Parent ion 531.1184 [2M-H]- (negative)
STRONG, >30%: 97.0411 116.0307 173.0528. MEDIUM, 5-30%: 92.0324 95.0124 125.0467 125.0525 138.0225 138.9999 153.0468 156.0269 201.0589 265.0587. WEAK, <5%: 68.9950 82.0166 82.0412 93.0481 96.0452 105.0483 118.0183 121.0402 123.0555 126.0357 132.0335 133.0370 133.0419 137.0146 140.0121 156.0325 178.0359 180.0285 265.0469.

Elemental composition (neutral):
C8H9F3N4O3
Unsaturation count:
5
Candidate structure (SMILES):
Cn1cc(C(=O)NC(CC(=O)O)C(F)(F)F)nn1
Instrument:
Bruker timsTOF Pro 2
Which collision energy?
60 eV
CCS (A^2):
194.0
